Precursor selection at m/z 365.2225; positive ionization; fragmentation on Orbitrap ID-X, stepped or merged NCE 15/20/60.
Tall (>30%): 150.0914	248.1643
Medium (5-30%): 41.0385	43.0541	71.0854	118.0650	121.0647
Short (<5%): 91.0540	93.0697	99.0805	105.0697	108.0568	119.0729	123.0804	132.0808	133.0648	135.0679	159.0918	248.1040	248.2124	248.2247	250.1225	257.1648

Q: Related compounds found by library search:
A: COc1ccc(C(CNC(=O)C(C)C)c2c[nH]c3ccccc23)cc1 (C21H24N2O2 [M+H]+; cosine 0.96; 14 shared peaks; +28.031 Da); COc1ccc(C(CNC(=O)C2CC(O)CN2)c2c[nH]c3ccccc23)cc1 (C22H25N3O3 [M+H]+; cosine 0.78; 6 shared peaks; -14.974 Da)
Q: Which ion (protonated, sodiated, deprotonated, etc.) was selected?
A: [M+H]+
Q: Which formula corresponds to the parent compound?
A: C23H28N2O2
Q: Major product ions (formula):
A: 248.1643 C15H22NO2+, 150.0914 C9H12NO+, 121.0647 C8H9O+, 118.0650 C8H8N+, 71.0854 C5H11+
Q: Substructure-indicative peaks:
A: 91.0540 = benzyl/tropylium
Q: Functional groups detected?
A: amide; methoxy; benzene ring; indole
Q: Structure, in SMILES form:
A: CCC(CC)C(=O)NCC(c1ccc(OC)cc1)c1c[nH]c2ccccc12
Q: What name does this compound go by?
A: 2-ethyl-N-[2-(1H-indol-3-yl)-2-(4-methoxyphenyl)ethyl]butanamide
